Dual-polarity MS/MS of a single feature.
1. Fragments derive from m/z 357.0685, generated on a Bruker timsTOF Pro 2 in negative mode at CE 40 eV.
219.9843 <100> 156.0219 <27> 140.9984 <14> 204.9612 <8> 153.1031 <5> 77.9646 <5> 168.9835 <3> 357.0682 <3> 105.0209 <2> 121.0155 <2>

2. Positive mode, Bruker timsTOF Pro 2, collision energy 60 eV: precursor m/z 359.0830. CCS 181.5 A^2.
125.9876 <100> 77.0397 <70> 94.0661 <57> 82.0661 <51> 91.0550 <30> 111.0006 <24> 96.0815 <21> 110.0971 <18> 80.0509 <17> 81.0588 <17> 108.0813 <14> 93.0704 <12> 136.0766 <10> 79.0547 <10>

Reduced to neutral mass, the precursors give 358.0758 from 357.0685 as [M-H]-; 358.0757 from 359.0830 as [M+H]+.
Q: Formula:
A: C15H19ClN2O4S
Q: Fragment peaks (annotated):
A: from the [M-H]- precursor, 219.9843 C7H7ClNO3S-; 153.1031 C8H13N2O-; 77.9646 NO2S-
Q: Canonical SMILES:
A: COc1ccc(Cl)c(S(=O)(=O)NC2CCC(=O)NC2C2CC2)c1
Q: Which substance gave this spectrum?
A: 2-chloro-N-(2-cyclopropyl-6-oxopiperidin-3-yl)-5-methoxybenzene-1-sulfonamide
